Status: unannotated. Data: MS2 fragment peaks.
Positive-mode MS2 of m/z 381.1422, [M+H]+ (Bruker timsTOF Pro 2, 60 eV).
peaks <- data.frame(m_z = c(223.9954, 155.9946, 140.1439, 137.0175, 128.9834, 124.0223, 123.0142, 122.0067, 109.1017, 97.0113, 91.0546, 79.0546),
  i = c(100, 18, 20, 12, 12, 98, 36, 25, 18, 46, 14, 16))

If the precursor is [M+H]+, then M = 381.1422 - 1.0073 = 380.1349 Da.
10 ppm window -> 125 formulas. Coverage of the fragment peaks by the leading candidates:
C25H20N2S +0.5 ppm, 69%
C14H25FN4O3S2 -0.8 ppm, 76%
C15H29N2O3PS2 -2.1 ppm, 76%
C17H24N4O2S2 +2.3 ppm, 100%
With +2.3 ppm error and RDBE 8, C17H24N4O2S2 fits the fragments better than the alternatives.
Taking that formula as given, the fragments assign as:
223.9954 C8H6N3OS2+, loss of C9H19NO
140.1439 C9H18N+, loss of C8H7N3O2S2
109.1017 C8H13+, loss of C9H12N4O2S2
97.0113 C5H5S+, loss of C12H20N4O2S
79.0546 C6H7+, loss of C11H18N4O2S2
Which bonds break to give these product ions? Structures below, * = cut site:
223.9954 *C(=O)Nc1nc(-c2sccc2C)ns1
140.1439 *N(C)CC1(*)CCCCCC1
109.1017 *CC1(*)CCCCCC1
97.0113 *c1sccc1C
Pretty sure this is s1ccc(C)c1-c1nsc(NC(=O)N(C)CC2(O)CCCCCC2)n1 - formula checks out as C17H24N4O2S2.
